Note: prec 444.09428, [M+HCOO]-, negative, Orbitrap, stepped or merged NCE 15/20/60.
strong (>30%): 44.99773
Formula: C18H17ClF3N3O2
Precursor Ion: C19H18ClF3N3O4-
Smiles: O=C(c1ccc(C(F)(F)F)nc1)N1CCC(COc2ccncc2Cl)CC1
Name: 5-(4-{[(3-chloropyridin-4-yl)oxy]methyl}piperidine-1-carbonyl)-2-(trifluoromethyl)pyridine
